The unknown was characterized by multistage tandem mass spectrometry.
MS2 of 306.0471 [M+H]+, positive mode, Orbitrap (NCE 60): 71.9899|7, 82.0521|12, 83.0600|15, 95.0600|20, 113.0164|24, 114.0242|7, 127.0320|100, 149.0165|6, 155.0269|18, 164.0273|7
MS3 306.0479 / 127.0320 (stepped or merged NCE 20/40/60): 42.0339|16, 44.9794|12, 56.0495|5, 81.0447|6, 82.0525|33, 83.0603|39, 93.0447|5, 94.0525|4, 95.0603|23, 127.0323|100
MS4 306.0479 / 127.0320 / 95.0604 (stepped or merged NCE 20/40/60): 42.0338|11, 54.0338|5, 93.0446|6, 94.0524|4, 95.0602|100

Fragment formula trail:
C12H12N5OS2+, minus C7H5N3OS gives C5H7N2S+, minus S gives C5H7N2+
What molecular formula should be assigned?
C12H11N5OS2
Connectivity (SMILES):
Cn1ccnc1SCC(=O)Nc1cccc2nsnc12
What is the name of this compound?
N-(2,1,3-benzothiadiazol-4-yl)-2-[(1-methyl-1H-imidazol-2-yl)sulfanyl]acetamide
